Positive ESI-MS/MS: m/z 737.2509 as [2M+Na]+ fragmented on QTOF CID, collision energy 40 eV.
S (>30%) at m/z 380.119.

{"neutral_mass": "357.1300", "formula": "C16H18F3N3O3", "rdbe": "8"}
